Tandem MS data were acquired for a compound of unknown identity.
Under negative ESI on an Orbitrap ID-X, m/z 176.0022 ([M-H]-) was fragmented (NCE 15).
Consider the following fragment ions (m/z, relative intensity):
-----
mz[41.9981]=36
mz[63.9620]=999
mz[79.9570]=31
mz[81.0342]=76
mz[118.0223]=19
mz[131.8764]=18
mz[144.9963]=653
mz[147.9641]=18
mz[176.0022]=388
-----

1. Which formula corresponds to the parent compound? C5H7NO4S
2. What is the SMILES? N(O)S(=O)(=O)c1ccc(C)o1
3. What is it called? Cimlanod
